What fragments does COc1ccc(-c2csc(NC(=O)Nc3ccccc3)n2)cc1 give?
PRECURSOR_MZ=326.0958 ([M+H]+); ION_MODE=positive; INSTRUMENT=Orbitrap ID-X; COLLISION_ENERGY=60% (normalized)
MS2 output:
strong (>30%): 150.013 165.037 180.048 192.035 207.058
medium (5-30%): 121.064 164.040 233.038
